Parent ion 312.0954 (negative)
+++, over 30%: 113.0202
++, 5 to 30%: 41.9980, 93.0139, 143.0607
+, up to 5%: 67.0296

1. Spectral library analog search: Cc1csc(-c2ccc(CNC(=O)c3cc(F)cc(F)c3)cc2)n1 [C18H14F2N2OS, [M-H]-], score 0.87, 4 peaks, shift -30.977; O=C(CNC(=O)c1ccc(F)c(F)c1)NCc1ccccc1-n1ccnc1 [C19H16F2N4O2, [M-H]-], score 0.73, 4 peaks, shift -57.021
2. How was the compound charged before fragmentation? [M-H]-
3. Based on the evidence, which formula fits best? C17H13F2N3O
4. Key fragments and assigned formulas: 113.0202 C6H3F2-; 93.0139 C6H2F-; 41.9980 CNO-
5. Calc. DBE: 12
6. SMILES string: C(NC(=O)c1ccc(F)c(F)c1)c1ccc(-n2ccnc2)cc1
7. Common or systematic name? 3,4-DIFLUORO-N-{[4-(1H-IMIDAZOL-1-YL)PHENYL]METHYL}BENZAMIDE
8. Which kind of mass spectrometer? Orbitrap ID-X
9. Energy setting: 60% (normalized)
